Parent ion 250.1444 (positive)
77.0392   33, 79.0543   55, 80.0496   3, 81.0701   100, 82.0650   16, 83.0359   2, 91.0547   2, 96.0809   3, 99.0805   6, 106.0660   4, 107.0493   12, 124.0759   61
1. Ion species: [M+H-H2O]+
2. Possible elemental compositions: C14H21NO4 (+2.4 ppm), C9H22ClN5O2 (+5.6 ppm), C7H18FN7O3 (+8.1 ppm); 12 CHNOPSFCl formulas within 10 ppm
3. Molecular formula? C14H21NO4
4. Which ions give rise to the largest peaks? 124.0759 C7H10NO+, 82.0650 C5H8N+, 81.0701 C6H9+, 79.0543 C6H7+, 77.0392 C6H5+
5. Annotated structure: CCC1CCC(C(=O)NC2CC2C2CC2C(=O)O)O1
6. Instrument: Bruker timsTOF Pro 2
7. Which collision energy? 40 eV
8. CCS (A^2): 153.0
